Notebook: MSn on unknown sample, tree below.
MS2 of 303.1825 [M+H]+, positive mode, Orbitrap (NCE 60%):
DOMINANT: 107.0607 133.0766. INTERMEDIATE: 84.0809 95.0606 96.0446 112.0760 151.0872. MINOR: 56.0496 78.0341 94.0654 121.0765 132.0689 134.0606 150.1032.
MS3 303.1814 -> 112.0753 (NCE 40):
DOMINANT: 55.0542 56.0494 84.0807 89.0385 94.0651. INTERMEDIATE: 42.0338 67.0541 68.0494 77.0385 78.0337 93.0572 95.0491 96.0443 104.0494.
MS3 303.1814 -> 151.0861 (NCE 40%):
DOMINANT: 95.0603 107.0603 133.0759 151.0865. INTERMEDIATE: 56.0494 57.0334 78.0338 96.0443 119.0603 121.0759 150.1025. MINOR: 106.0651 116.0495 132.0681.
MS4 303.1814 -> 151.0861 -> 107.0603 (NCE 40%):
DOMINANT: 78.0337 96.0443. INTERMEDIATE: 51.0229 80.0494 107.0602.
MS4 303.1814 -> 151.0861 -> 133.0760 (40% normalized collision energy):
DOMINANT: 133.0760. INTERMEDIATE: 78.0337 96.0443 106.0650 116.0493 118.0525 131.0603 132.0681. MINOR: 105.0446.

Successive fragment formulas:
C16H23N4O2+ -(C10H13N3O)-> C6H10NO+
C16H23N4O2+ -(C8H12N2O)-> C8H11N2O+ -(C2H4O)-> C6H7N2+
C16H23N4O2+ -(C8H12N2O)-> C8H11N2O+ -(H2O)-> C8H9N2+
- Molecular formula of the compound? C16H22N4O2
- Structure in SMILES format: C1(NC(=O)C2CCN(C(C)=O)CC2)CN(c2ccccn2)C1
